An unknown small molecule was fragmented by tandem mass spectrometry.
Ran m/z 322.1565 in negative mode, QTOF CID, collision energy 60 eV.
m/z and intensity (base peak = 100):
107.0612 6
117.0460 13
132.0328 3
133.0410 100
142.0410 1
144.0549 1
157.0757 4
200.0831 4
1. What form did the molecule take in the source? [M-H]-
2. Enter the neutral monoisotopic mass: 323.1634
3. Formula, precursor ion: C19H20N3O2-
4. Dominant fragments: 133.0410 C7H5N2O-, 117.0460 C7H5N2-, 107.0612 C6H7N2-
5. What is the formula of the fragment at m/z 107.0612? C6H7N2-
6. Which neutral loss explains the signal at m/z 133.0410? C12H15NO
7. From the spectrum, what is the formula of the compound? C19H21N3O2
8. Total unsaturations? 11
9. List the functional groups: amide; lactam; aniline nitrogen; benzene ring
10. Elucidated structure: Cc1ccccc1CNc1ccccc1NC(=O)C1CCC(=O)N1
